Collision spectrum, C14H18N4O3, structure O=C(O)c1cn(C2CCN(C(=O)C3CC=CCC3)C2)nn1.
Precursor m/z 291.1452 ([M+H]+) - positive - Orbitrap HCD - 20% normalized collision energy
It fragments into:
>30%: 70.0648, 81.0696, 139.0975
5-30%: 96.0440, 111.0913, 178.1224, 179.1303, 219.1492, 247.1553
<5%: 109.0645, 137.0706, 138.0911
